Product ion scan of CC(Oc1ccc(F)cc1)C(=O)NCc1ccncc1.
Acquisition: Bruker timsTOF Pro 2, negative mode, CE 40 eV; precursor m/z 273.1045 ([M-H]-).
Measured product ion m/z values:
large, over 30%: 78.035, 111.025
medium, 5 to 30%: 111.031, 95.030, 118.030, 201.086, 122.042
CCS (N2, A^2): 162.2
